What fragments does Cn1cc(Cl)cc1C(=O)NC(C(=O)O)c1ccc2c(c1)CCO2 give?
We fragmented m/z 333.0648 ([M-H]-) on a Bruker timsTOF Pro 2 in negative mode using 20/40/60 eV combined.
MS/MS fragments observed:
[114.0120,44] C5H5ClN-
[146.0617,7] C9H8NO-
[289.0750,100] C15H14ClN2O2-
CCS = 257.9
